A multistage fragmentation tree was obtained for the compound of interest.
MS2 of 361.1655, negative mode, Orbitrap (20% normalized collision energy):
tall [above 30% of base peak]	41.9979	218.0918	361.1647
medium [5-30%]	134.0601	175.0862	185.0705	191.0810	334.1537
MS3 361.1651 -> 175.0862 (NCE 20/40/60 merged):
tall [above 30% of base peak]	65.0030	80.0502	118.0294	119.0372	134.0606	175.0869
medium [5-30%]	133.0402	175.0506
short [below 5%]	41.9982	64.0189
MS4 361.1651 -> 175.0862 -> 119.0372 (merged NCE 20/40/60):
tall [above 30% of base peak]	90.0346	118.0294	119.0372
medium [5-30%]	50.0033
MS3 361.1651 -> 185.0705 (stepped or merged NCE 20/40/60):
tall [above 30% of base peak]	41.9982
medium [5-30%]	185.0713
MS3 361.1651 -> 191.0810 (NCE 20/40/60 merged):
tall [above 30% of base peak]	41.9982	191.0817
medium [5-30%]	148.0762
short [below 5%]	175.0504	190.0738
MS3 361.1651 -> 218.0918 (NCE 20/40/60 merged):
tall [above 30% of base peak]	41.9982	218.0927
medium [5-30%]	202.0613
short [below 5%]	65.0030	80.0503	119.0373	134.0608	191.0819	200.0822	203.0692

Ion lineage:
C21H21N4O2- -(C10H9N)-> C11H12N3O2-
1. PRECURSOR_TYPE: [M-H]-
2. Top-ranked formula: C21H22N4O2
3. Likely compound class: Organoheterocyclic compounds > Indoles and derivatives > Indoles
4. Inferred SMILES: [nH]1cc(CCNC(=O)c2cc(C(C)C)nc3onc(C)c23)c2ccccc12
